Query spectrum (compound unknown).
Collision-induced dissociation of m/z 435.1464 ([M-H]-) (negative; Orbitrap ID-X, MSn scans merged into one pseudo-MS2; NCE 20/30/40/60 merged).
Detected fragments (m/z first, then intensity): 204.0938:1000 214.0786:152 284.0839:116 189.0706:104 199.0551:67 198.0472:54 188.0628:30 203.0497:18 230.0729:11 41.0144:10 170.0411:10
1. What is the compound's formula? C23H21FN4O4
2. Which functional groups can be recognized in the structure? ester; amide; lactam; methoxy; benzene ring; pyrazole; aryl fluoride
3. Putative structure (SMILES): COC(=O)c1ccccc1NC(=O)CC1C(=O)Nc2c(CC)c(-c3ccc(F)cc3)nn21
